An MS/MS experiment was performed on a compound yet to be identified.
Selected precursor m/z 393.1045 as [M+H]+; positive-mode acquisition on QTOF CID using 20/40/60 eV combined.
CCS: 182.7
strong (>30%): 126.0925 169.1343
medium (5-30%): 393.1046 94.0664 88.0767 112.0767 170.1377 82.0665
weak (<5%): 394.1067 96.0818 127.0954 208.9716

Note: [M+H]+ assumed; M = 393.1045 - 1.0073 = 392.0972 Da.
The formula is C16H21BrN6O (+3.1 ppm, RDBE 9).
Fragment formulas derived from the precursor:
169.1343 C9H17N2O+, loss of C7H5BrN4
126.0925 C7H12NO+, loss of C9H10BrN5
112.0767 C6H10NO+, loss of C10H12BrN5
94.0664 C6H8N+, loss of C10H14BrN5O
88.0767 C4H10NO+, loss of C12H12BrN5
Pieces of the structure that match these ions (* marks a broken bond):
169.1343 *CN1CCOC2CCN(C)CC21
126.0925 *COC1CCN(C)CC1*
112.0767 *OC1CCN(C)CC1*
94.0664 *C1CCN(C)CC1*
Structure: CN1CCC2OCCN(Cc3nnnn3-c3ccccc3Br)C2C1 (C16H21BrN6O).
